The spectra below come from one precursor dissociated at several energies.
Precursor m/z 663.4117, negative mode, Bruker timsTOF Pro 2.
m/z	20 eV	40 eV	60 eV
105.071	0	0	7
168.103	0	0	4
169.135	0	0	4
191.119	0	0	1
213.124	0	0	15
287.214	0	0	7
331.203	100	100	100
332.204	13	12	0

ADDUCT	[2M-H]-
FRAGMENTS	331.203 C19H27N2O3-, 213.124 C10H17N2O3-
FORMULA	C19H28N2O3
SMILES	Cc1ccccc1CCNC(=O)CN1CCCC(CC(=O)O)CC1
